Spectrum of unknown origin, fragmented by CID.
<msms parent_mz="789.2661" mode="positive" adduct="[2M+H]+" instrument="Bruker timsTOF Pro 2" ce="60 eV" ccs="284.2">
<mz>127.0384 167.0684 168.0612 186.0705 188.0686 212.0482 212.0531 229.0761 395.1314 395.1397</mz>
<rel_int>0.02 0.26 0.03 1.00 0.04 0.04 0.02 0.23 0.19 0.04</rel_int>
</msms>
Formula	C18H20F2N4O2S
Smiles	O=C(Nc1nnc(C2CCOCC2)s1)NC1(c2c(F)cccc2F)CCC1
